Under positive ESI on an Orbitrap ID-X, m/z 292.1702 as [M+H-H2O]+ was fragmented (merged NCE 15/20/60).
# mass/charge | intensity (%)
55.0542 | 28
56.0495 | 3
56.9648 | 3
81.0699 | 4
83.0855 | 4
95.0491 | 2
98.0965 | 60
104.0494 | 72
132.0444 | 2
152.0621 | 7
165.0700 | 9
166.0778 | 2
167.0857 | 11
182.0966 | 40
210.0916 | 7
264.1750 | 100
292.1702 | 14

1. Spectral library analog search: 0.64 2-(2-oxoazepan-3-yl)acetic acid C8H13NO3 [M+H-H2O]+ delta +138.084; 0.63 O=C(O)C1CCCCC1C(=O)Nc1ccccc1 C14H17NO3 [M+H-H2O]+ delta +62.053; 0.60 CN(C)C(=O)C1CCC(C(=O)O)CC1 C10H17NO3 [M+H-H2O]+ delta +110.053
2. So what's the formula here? C20H23NO2
3. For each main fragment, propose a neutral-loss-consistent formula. 264.1750 C19H22N+; 104.0494 C7H6N+; 98.0965 C6H12N+
4. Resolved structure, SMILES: O=C(NC1CCCCC1)C(O)(c1ccccc1)c1ccccc1
5. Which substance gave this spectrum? Benzenamine, N-cyclohexyl-alpha-hydroxy-alpha-phenyl-
